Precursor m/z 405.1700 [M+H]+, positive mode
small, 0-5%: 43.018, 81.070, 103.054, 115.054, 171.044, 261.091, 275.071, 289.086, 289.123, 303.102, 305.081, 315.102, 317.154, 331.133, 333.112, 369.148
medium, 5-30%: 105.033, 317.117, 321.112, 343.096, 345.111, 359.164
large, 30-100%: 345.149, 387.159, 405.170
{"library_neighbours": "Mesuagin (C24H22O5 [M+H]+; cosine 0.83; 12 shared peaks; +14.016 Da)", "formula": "C25H24O5", "fragments": "387.159 C25H23O4+, 359.164 C24H23O3+, 345.149 C23H21O3+, 345.111 C22H17O4+, 343.096 C22H15O4+, 321.112 C20H17O4+, 317.117 C21H17O3+, 105.033 C7H5O+", "rdbe": "14", "smiles": "CCC(C)C(=O)c1c2c(c3oc(=O)cc(-c4ccccc4)c3c1O)C=CC(C)(C)O2", "name": "MAB5", "main_family": "Calophyllaceae", "instrument": "Orbitrap ID-X, MSn scans merged into one pseudo-MS2", "collision_energy": "NCE 20/30/40/60 merged"}
